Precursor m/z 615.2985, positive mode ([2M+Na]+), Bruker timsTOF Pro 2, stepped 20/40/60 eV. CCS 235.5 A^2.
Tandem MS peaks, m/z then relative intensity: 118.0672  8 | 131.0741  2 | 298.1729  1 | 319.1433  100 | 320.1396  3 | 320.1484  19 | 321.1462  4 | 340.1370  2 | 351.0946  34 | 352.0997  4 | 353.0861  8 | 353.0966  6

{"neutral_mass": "296.1536", "formula": "C15H21FN2O3", "smiles": "O=C(NC(C)COc1ccc(F)cc1)NC1CCOC1C"}
